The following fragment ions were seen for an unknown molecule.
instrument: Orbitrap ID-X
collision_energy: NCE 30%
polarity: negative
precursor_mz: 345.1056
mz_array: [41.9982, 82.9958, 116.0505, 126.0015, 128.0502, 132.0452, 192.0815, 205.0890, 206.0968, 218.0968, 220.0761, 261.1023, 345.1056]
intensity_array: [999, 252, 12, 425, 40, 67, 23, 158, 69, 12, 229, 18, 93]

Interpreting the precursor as [M-H]- gives M = 345.1056 + 1.0073, i.e. 346.1129 Da.
Only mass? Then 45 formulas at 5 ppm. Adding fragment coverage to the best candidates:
C11H16F2N8OS -2.0 ppm, 100%
C21H18N2OS -3.2 ppm, 100%
C14H23N2O4PS +3.6 ppm, 98%
Tied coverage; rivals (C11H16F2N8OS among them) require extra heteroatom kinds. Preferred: C21H18N2OS, -3.2 ppm, RDBE 14.
Main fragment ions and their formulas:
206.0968 C15H12N-, loss of C6H5NOS
205.0890 C15H11N-, loss of C6H6NOS
128.0502 C9H6N-, loss of C12H11NOS
126.0015 C5H4NOS-, loss of C16H13N
82.9958 C4H3S-, loss of C17H14N2O
41.9982 CNO-, loss of C20H17NS; cyanate
Proposed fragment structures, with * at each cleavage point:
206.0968 *C(c1ccccc1)c1c[nH]c2ccccc12
205.0890 *C(c1ccccc1)c1c[nH]c2ccccc12
128.0502 *C(*)c1c[nH]c2ccccc12
126.0015 *NC(=O)c1cccs1
It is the C21H18N2OS compound drawn as c1ccc(C(CNC(=O)c2cccs2)c2c[nH]c3ccccc23)cc1.
